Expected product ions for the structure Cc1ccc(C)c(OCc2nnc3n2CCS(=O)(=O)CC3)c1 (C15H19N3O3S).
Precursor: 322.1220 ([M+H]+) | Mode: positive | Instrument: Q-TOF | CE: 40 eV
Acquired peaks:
95.0613 2
97.0642 2
108.0565 3
110.0717 2
122.0721 8
124.0514 8
135.0812 5
136.0876 100
201.0578 9
CCS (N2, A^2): 175.8
